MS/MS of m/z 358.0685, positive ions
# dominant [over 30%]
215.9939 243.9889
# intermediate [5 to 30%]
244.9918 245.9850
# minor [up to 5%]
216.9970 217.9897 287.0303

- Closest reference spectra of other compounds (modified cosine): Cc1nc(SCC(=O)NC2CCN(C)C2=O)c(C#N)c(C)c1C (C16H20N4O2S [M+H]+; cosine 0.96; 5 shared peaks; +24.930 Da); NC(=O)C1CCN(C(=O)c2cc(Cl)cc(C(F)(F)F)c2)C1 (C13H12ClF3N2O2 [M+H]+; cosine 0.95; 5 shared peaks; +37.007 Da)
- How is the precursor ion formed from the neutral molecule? [M+H]+
- What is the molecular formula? C17H15N3O2S2
- Assigned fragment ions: 243.9889 C12H6NOS2+, 215.9939 C11H6NS2+
- SMILES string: O=C1CCN(C(=O)c2ccc(-c3nc4ccccc4s3)s2)CCN1
- Instrument: Bruker timsTOF Pro 2
- Which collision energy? 40 eV
- Collision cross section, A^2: 184.0
